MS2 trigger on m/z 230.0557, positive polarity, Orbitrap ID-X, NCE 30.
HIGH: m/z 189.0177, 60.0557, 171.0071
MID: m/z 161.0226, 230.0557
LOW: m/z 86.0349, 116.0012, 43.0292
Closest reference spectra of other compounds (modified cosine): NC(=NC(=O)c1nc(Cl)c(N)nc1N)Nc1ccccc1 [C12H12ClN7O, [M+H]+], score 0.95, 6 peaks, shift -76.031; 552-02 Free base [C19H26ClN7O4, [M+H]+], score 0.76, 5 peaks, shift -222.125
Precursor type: [M+H]+
Identify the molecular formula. C6H8ClN7O
Precursor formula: C6H9ClN7O+
Double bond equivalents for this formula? 6
What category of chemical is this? Pyrazines
Structure, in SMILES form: N(C(=O)c1nc(Cl)c(N)nc1N)=C(N)N
What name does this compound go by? Amiloride
